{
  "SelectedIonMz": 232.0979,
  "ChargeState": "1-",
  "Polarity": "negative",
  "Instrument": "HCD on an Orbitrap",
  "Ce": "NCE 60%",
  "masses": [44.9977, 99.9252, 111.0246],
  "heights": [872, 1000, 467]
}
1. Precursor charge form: [M-H]-
2. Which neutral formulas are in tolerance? C13H15NO3 (-0.1 ppm), C11H17F2NS (+0.9 ppm), C6H15N7OS (-3.0 ppm), C8H16ClN5O (+3.6 ppm), C10H16FNO4 (-5.0 ppm); 6 CHNOPSFCl formulas within 5 ppm
3. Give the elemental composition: C13H15NO3
4. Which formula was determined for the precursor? C13H14NO3-
5. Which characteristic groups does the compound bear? carboxylic acid, lactam, benzene ring
6. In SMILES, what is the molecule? CN1C(=O)CCC(C(=O)O)C1c1ccccc1
